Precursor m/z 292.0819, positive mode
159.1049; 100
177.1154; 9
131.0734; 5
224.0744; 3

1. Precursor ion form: [M+H]+
2. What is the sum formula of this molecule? C12H15F2NO3S
3. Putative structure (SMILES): O=S(=O)(c1ccc(N2CCCC(O)C2)cc1)C(F)F
4. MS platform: Bruker timsTOF Pro 2
5. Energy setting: 40 eV
6. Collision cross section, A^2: 166.2
